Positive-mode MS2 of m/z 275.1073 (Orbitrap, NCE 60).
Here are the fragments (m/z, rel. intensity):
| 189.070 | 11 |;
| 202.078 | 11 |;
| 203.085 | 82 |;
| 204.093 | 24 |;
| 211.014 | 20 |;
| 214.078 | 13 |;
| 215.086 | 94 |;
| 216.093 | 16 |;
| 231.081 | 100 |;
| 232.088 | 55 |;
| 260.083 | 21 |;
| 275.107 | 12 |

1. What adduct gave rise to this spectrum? [M+H]+
2. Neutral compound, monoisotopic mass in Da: 274.0994
3. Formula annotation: C19H14O2
4. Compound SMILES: C=C=CC(=O)c1ccccc1C#Cc1ccc(OC)cc1
